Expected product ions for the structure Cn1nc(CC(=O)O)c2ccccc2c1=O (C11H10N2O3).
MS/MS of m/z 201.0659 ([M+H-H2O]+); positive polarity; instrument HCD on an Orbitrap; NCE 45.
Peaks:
{"mass_to_charge": [158.047, 186.042, 201.065, 146.060], "height": [100, 81, 32, 25], "ann": ["C9H6N2O+", "C10H6N2O2+", "C11H9N2O2+", ""]}
